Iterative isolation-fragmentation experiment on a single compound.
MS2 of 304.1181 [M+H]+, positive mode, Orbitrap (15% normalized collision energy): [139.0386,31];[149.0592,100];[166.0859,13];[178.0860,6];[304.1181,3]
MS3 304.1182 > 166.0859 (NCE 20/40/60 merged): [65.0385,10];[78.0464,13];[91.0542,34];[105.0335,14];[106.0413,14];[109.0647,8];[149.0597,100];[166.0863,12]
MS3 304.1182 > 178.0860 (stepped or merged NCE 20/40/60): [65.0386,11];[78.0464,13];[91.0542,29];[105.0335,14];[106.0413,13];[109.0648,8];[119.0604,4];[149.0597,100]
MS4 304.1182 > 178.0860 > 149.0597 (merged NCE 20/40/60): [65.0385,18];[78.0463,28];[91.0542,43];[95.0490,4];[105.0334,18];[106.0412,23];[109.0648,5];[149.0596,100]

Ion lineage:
C16H18NO5+ -(C7H6O3)-> C9H12NO2+
C16H18NO5+ -(C6H6O3)-> C10H12NO2+ -(CH3N)-> C9H9O2+
1. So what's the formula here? C16H17NO5
2. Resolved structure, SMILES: COc1ccc(C)cc1C(=O)NCc1cc(C(=O)O)c(C)o1
3. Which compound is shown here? 5-{[(2-methoxy-5-methylphenyl)formamido]methyl}-2-methylfuran-3-carboxylic acid
